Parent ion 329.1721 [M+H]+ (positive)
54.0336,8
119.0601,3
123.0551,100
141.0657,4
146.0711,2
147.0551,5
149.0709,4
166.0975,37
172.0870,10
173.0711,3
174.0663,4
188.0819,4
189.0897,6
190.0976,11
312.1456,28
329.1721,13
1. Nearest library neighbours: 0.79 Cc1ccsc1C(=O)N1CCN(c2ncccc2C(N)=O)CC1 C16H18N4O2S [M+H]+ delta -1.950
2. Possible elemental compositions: C16H20N6O2 (+0.2 ppm), C11H21ClN10 (+2.8 ppm), C10H26Cl2N8 (-2.8 ppm), C13H21FN6O3 (-3.3 ppm), C13H26F2N2O3S (+4.9 ppm); 22 CHNOPSFCl formulas within 5 ppm
3. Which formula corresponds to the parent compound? C16H20N6O2
4. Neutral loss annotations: H3N (ammonia) to 312.1456
5. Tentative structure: Cc1cc(C(=O)N2CCN(c3ncccc3C(N)=O)CC2)n(C)n1
6. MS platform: Orbitrap ID-X
7. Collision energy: merged NCE 20/30/60
